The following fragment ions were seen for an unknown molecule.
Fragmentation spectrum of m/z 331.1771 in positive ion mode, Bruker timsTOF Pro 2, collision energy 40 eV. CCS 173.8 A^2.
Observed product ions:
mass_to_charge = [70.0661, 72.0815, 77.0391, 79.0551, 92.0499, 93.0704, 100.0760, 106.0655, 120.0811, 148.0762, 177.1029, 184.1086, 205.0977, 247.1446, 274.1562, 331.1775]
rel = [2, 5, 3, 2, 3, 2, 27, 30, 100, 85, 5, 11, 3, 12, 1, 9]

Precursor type [M+H]+; M(neutral) = 331.1771 - 1.0073 = 330.1698 Da.
Tolerance 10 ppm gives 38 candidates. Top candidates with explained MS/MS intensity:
C14H23FN4O4 -1.5 ppm, 91%
C17H22N4O3 +1.9 ppm, 97%
C11H23N8O2P +5.0 ppm, 97%
C10H19FN10O2 +6.6 ppm, 97%
Result: C17H22N4O3 (+1.9 ppm, RDBE 9). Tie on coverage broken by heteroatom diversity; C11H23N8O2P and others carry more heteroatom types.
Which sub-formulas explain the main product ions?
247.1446 C14H19N2O2+, loss of C3H4N2O
184.1086 C8H14N3O2+, loss of C9H9NO
177.1029 C10H13N2O+, loss of C7H10N2O2
148.0762 C9H10NO+, loss of C8H13N3O2
120.0811 C8H10N+, loss of C9H13N3O3
106.0655 C7H8N+, loss of C10H15N3O3
100.0760 C5H10NO+, loss of C12H13N3O2; methylene-morpholinium
77.0391 C6H5+, loss of C11H18N4O3
72.0815 C4H10N+, loss of C13H13N3O3
What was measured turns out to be Cc1cncc(CCC(=O)N2CC(C)OC(c3nc(C)no3)C2)c1, i.e. C17H22N4O3.
Similar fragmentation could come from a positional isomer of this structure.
